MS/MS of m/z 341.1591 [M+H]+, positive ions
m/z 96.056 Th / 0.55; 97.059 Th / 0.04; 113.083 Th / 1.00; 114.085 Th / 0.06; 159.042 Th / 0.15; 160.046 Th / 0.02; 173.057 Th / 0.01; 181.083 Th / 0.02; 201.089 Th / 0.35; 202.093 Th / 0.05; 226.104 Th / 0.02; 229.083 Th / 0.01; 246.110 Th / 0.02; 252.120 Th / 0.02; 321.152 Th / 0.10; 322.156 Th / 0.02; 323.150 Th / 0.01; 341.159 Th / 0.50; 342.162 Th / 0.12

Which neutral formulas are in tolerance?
C17H24O7 (-1.1 ppm), C12H25ClN4O5 (+1.4 ppm), C16H19F3N4O (+2.1 ppm), C15H29FO3S2 (-7.0 ppm); 50 CHNOPSFCl formulas within 10 ppm
MolecularFormula:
C16H19F3N4O
Q: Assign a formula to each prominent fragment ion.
201.089 C11H12F3+, 113.083 C4H9N4+, 96.056 C4H6N3+
Identify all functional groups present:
amide, benzene ring, trifluoromethyl
Putative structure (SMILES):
N(C(=O)C(CC)Cc1ccc(C(F)(F)F)cc1)C(C)c1nc[nH]n1
MS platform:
Bruker timsTOF Pro 2
Energy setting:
20 eV
CCS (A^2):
170.8
